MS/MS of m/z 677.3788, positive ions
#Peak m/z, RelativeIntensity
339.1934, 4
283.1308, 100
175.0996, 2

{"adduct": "[2M+H]+", "formula": "C18H22N6O", "rdbe": "11", "smiles": "c1ccc(-c2nncn2C)cc1NC(=O)c1cnn(C(C)(C)C)c1C", "instrument": "Bruker timsTOF Pro 2", "collision_energy": "60 eV", "ccs": "263.9"}
